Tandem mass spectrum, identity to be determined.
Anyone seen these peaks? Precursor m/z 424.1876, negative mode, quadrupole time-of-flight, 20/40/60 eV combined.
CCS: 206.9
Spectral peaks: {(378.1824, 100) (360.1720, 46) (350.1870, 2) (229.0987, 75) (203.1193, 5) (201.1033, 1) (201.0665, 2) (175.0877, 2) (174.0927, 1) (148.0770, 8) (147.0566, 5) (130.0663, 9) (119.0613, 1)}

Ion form [M+HCOO]-; neutral M computed as 424.1876 - 44.9982 = 379.1894.
Mass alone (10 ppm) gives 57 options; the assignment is C22H25N3O3, error -0.5 ppm, RDBE 12.
Working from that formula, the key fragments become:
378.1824 C22H24N3O3-, loss of formic acid from the adduct (CH2O2)
360.1720 C22H22N3O2-, loss of CH4O3
229.0987 C13H13N2O2-, loss of C10H13NO3
203.1193 C12H15N2O-, loss of C11H11NO4
148.0770 C9H10NO-, loss of C14H16N2O4
147.0566 C8H7N2O-, loss of C15H19NO4
130.0663 C9H8N-, loss of C14H18N2O5
These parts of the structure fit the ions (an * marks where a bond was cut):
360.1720 *C1Cc2ccccc2C1NC(=O)NCc1cccc(NC(=O)C2CCC2)c1
229.0987 *C(=O)NCc1cccc(NC(=O)C2CCC2)c1
203.1193 *NCc1cccc(NC(=O)C2CCC2)c1
148.0770 *NC1c2ccccc2CC1O
The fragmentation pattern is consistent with O=C(NCc1cccc(NC(=O)C2CCC2)c1)NC1c2ccccc2CC1O, formula C22H25N3O3.
